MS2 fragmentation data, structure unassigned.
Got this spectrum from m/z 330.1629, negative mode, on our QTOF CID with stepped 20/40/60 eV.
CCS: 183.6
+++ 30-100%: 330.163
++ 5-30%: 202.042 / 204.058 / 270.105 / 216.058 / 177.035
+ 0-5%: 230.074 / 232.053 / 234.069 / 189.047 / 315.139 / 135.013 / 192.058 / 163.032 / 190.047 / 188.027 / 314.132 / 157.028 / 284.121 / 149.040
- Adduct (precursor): [M-H]-
- what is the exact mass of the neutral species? 331.1696
- Which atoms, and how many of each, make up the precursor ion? C18H21FN3O2-
- What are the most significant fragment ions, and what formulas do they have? 270.105 C15H13FN3O-, 204.058 C10H7FN3O-, 202.042 C10H5FN3O-
- formula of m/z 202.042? C10H5FN3O-
- What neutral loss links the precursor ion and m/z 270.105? C3H8O
- Composition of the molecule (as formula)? C18H22FN3O2
- Ring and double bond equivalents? 9
- Structural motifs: methoxy; benzene ring; pyrimidine; aryl fluoride
- 2D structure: COc1ccc2c(NC3CCOC4(CCCC4)C3)ncnc2c1F
